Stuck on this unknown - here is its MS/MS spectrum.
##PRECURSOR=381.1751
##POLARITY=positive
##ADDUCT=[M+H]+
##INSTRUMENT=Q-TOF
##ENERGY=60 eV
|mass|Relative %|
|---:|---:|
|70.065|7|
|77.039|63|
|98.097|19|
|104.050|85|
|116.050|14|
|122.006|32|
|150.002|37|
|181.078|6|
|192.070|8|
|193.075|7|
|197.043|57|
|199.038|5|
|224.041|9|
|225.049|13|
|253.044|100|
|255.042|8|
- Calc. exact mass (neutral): 380.1671
- What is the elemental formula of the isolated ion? C21H25N4OS+
- Calculated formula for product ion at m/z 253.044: C14H9N2OS+
- How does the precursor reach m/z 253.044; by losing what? C7H16N2
- what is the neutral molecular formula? C21H24N4OS
- Assigned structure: N(C)(C(=O)c1cn(-c2ccccc2)nc1-c1cccs1)C1CCN(C)CC1
- What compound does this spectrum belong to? N-methyl-N-(1-methylpiperidin-4-yl)-1-phenyl-3-(thiophen-2-yl)-1H-pyrazole-4-carboxamide
